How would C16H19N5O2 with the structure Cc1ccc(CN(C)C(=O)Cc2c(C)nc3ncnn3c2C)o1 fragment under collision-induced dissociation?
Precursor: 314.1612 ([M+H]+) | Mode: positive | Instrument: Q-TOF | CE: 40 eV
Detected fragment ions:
94.0652: 5 [C6H8N+]; 95.0495: 100 [C6H7O+]; 161.0827: 48 [C8H9N4+]; 162.0901: 41; 189.0775: 22 [C9H9N4O+];
192.1016: 4; 204.0886: 10 [C9H10N5O+]; 220.1196: 17 [C10H14N5O+]; 314.1617: 4 [C16H20N5O2+]
